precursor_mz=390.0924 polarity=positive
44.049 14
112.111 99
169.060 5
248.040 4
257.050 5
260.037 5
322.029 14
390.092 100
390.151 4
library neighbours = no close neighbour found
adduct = [M+H]+
formula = C16H24INO2
groups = secondary amine, benzene ring
smiles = Cc1ccc(OCCOCCNC2CCCC2)c(I)c1
instrument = Orbitrap ID-X
collision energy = NCE 20
